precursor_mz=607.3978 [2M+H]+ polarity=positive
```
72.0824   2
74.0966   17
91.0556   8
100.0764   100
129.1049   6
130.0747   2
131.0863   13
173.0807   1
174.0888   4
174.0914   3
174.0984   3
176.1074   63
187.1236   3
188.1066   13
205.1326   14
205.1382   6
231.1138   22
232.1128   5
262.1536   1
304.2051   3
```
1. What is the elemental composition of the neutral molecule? C17H25N3O2
2. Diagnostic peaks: 91.0556 = benzyl/tropylium
3. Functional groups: lactam, urea, benzene ring
4. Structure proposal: CC(C)N(C)C(=O)NCC1CC(=O)N(C)C1c1ccccc1
5. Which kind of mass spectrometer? Bruker timsTOF Pro 2
6. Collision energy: 60 eV
7. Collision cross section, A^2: 253.8
